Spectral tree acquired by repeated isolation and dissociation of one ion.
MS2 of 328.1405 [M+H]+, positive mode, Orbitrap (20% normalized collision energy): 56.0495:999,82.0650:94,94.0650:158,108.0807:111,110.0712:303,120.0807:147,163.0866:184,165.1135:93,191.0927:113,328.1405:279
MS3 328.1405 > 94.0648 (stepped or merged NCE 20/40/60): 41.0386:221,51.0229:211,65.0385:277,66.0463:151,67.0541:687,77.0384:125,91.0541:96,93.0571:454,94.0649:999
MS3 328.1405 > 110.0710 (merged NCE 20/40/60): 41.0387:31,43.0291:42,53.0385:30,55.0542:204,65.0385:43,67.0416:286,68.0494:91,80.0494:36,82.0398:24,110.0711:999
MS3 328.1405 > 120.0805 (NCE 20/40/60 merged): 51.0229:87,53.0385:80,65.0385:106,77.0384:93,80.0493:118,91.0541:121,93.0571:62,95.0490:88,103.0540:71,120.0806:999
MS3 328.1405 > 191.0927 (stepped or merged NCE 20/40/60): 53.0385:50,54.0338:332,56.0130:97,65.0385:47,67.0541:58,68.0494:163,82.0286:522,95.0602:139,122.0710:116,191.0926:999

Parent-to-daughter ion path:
C16H18N5O3+ -(C10H10N4O3)-> C6H8N+
C16H18N5O3+ -(C11H10N2O3)-> C5H8N3+
C16H18N5O3+ -(C7H7NO2)-> C9H11N4O+
FORMULA: C16H17N5O3
SMILES: n1nn(C2CN(C(=O)Nc3ccc4c(c3)OCO4)C2)cc1C1CC1
